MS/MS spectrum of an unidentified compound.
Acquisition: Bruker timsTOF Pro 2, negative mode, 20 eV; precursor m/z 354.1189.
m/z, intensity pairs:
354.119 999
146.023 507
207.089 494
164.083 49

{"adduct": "[M-H]-", "formula": "C15H16F3N5O2", "smiles": "COCc1nc2n(n1)CC(NC(=O)c1cccnc1C(F)(F)F)CC2"}
